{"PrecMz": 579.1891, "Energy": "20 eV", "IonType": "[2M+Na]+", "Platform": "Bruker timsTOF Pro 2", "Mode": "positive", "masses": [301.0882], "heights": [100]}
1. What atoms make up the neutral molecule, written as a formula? C10H13F3N4O2
2. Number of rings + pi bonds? 5
